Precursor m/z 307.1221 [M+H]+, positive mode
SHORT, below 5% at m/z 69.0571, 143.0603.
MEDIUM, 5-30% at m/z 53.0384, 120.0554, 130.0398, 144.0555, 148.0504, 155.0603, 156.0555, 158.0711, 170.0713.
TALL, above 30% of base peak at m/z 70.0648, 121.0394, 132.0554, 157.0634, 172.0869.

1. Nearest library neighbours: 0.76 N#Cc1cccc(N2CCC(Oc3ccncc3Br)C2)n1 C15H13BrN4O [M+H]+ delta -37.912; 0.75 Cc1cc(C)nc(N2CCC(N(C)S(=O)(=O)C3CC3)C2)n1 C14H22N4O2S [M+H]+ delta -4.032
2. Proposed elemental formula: C14H18N4O2S
3. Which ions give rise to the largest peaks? 172.0869 C10H10N3+; 157.0634 C9H7N3+; 70.0648 C4H8N+
4. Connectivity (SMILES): CN(C1CCN(c2ccc(C#N)cn2)C1)S(=O)(=O)C1CC1
5. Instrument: Orbitrap ID-X
6. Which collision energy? NCE 60%
